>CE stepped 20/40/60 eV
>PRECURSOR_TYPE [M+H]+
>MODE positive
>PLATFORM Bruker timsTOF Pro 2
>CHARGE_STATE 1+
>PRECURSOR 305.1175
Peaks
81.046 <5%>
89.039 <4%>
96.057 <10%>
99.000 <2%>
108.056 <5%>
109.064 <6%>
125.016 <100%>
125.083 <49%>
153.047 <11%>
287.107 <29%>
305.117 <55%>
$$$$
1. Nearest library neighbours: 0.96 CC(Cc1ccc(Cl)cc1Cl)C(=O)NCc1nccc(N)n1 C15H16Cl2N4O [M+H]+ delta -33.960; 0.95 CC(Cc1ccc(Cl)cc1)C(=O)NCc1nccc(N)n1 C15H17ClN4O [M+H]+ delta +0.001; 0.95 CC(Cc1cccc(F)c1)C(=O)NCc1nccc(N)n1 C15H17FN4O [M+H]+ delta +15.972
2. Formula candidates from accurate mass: C17H17FO4 (-2.8 ppm), C15H17ClN4O (+3.7 ppm), C10H22FO7P (+5.0 ppm); 50 CHNOPSFCl formulas within 10 ppm
3. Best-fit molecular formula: C15H17ClN4O
4. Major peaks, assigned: 287.107 C15H16ClN4+; 153.047 C9H10Cl+; 125.083 C5H9N4+; 125.016 C7H6Cl+; 108.056 C5H6N3+; 96.057 C4H6N3+; 89.039 C7H5+; 81.046 C4H5N2+
5. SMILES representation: CC(Cc1ccccc1Cl)C(=O)NCc1nccc(N)n1
6. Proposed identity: N-[(4-aminopyrimidin-2-yl)methyl]-3-(2-chlorophenyl)-2-methylpropanamide
